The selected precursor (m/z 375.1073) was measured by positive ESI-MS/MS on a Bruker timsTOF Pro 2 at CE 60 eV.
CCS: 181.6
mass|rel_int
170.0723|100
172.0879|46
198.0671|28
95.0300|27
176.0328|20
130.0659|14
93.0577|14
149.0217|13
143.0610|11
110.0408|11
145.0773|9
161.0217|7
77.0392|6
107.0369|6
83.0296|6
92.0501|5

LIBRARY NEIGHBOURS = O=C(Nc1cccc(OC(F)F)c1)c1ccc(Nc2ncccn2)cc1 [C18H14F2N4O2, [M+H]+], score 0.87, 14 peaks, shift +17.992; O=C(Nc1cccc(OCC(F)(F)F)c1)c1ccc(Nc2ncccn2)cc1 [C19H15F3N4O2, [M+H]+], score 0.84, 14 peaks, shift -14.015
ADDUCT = [M+H]+
NEUTRAL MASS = 374.0991
FORMULA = C18H13F3N4O2
GROUPS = amide, aniline nitrogen, benzene ring, pyrimidine, trifluoromethyl
SMILES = N(c1ccc(C(=O)Nc2cccc(OC(F)(F)F)c2)cc1)c1ncccn1
NAME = 4-[(pyrimidin-2-yl)amino]-N-[3-(trifluoromethoxy)phenyl]benzamide
